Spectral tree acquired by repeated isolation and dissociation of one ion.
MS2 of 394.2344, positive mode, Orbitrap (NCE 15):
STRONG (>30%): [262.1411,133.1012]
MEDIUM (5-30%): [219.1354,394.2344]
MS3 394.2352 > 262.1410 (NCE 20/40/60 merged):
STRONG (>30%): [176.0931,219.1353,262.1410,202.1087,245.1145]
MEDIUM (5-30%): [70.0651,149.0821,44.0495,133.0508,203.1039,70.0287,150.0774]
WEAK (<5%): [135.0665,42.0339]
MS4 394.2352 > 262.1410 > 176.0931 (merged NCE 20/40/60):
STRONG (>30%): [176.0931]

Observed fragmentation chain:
C21H28N7O+ -(C10H12)-> C11H16N7O+ -(C3H6N2O)-> C8H10N5+
{"adduct": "[M+H]+", "formula": "C21H27N7O", "smiles": "Cc1cc(C)cc(C(C)NC(=O)N2CCN(c3ncnc4c3cnn4C)CC2)c1"}
